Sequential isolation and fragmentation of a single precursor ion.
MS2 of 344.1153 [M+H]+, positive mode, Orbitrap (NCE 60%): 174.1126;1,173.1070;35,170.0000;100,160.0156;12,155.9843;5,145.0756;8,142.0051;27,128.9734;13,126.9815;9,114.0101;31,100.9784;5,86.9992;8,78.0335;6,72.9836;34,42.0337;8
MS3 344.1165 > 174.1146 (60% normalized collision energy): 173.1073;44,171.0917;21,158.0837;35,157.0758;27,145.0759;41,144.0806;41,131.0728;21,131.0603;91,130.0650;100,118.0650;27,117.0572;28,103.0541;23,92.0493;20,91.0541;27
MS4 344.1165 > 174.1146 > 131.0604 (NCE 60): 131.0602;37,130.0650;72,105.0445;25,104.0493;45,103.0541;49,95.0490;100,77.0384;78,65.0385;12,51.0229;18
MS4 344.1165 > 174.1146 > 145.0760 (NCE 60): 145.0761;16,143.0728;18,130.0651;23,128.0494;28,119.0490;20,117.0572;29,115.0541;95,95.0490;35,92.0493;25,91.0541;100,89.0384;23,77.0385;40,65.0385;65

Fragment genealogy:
C18H19ClN3O2+ -(C7H5ClNO2)-> C11H14N2+ -(C3H7)-> C8H7N2+
C18H19ClN3O2+ -(C7H5ClNO2)-> C11H14N2+ -(C2H5)-> C9H9N2+
1. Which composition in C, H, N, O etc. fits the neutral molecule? C18H18ClN3O2
2. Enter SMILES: C(=O)(c1cnc(OC)c(Cl)c1)N1CCN(C2CC2)c2ccccc21
